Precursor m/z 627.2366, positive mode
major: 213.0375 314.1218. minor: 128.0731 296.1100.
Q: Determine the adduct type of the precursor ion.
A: [2M+H]+
Q: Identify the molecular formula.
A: C18H19NO2S
Q: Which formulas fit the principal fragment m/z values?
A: 314.1218 C18H20NO2S+; 213.0375 C13H9OS+
Q: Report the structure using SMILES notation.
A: O=C(c1cc2c(s1)-c1ccccc1CC2)N1CCC(O)CC1
Q: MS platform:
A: Bruker timsTOF Pro 2
Q: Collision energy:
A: 20/40/60 eV combined
Q: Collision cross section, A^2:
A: 243.9
